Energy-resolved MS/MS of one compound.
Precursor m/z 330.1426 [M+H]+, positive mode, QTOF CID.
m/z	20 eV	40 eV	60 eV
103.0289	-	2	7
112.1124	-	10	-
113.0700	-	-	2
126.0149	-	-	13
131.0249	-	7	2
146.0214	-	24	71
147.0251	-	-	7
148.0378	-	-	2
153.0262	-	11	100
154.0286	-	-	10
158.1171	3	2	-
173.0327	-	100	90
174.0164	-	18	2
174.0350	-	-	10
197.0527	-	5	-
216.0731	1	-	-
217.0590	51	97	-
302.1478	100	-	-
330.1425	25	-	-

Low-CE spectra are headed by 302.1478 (C14H19F3N3O+); high-CE spectra are headed by 153.0262 (C7H3F2N2+).
1. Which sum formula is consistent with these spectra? C15H18F3N3O2
2. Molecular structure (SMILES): CC(C)CC1C(=O)NCCN1C(=O)c1ncccc1C(F)(F)F
